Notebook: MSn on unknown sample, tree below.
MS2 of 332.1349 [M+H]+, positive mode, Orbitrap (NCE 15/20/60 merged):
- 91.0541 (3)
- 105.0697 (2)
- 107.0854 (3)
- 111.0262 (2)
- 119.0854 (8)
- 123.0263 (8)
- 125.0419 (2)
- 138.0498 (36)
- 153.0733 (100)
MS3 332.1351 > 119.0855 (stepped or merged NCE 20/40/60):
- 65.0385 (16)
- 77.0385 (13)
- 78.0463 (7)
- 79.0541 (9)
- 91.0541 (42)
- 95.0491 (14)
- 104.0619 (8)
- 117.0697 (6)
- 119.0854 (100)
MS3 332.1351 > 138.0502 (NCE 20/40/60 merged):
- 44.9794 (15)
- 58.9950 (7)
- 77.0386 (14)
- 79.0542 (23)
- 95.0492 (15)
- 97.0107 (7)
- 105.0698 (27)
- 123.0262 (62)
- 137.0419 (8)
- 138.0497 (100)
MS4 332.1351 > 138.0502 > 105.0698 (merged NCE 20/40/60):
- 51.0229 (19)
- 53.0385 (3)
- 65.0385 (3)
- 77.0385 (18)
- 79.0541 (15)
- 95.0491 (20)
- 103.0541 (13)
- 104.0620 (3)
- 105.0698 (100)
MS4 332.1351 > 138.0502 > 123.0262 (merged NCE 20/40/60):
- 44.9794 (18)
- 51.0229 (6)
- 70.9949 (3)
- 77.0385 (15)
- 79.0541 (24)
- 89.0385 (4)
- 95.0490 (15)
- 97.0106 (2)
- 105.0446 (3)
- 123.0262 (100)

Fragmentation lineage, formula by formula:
C15H26NO3S2+ -(C7H16NO3S)-> C8H10S+ -(HS)-> C8H9+
C15H26NO3S2+ -(C7H16NO3S)-> C8H10S+ -(CH3)-> C7H7S+
Formula: C15H25NO3S2
Smiles: CC(C)(C)c1ccc(CNCC2(O)CCS(=O)(=O)CC2)s1
